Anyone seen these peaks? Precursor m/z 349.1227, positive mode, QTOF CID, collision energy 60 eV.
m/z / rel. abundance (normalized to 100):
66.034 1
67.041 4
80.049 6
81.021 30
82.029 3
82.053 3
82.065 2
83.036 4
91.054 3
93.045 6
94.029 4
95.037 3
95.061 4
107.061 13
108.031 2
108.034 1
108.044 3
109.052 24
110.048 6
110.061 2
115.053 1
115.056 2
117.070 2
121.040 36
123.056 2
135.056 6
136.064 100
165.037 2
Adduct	[M+H]+
Formula	C17H20N2O4S
Groups	methoxy; aniline nitrogen; sulfonamide; benzene ring; pyridine
Smiles	COCCn1cc(NS(=O)(=O)c2ccc3c(c2)CCC3)ccc1=O
